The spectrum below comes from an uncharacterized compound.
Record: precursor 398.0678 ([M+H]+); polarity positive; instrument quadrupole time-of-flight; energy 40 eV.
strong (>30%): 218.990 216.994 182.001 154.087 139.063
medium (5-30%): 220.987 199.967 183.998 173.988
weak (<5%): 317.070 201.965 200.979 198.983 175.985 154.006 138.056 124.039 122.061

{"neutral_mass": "397.0596", "precursor_ion": "C17H18Cl2N3O4+", "fragments": "317.070 C16H14ClN2O3+, 216.994 C8H7Cl2N2O+, 199.967 C8H4Cl2NO+, 198.983 C8H5Cl2N2+, 173.988 C7H6Cl2N+, 154.087 C8H12NO2+", "formula": "C17H17Cl2N3O4", "rdbe": "10", "groups": "amide, methoxy, aniline nitrogen, benzene ring, aryl chloride", "name": "2,4-dichloro-5-({[(2,5-dimethoxyphenyl)carbamoyl]methyl}amino)benzamide", "smiles": "COc1ccc(OC)c(NC(=O)CNc2cc(C(N)=O)c(Cl)cc2Cl)c1"}
